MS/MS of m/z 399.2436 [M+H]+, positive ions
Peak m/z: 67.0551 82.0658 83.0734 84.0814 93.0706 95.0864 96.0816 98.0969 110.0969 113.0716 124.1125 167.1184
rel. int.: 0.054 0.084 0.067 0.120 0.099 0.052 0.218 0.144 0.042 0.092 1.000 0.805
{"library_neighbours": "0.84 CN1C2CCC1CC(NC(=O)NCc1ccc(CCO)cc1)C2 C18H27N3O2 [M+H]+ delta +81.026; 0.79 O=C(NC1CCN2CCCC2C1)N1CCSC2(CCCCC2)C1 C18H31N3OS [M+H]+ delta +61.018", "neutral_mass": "398.2352", "formula": "C19H34N4O3S", "precursor_ion": "C19H35N4O3S+", "fragments": "167.1184 C9H15N2O+, 124.1125 C8H14N+, 96.0816 C6H10N+", "diagnostic_ions": "84.0814 = tetrahydropyridinium (piperidine type)", "smiles": "CN1C2CCC1CC(NC(=O)N1CCCC(S(=O)(=O)NC3CCCC3)C1)C2", "instrument": "Bruker timsTOF Pro 2", "collision_energy": "60 eV", "ccs": "197.5"}
